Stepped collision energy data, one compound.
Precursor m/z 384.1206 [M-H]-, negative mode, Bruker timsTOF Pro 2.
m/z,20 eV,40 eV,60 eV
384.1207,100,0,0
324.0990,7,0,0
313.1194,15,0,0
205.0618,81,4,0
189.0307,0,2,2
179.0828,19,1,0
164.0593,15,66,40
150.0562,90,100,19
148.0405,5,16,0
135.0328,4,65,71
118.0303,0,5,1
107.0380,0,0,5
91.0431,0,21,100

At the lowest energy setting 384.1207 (C19H18N3O6-) is the base peak; at the highest, 91.0431 (C6H5N-) is.
Which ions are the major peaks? 313.1194 C17H17N2O4-; 205.0618 C10H9N2O3-; 179.0828 C9H11N2O2-; 164.0593 C8H8N2O2-; 150.0562 C8H8NO2-; 148.0405 C8H6NO2-; 135.0328 C7H5NO2-; 91.0431 C6H5N-. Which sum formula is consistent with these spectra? C19H19N3O6. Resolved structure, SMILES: CNC(=O)c1ccc(OC)c(NC(=O)C(=O)Nc2ccc(C(=O)OC)cc2)c1.
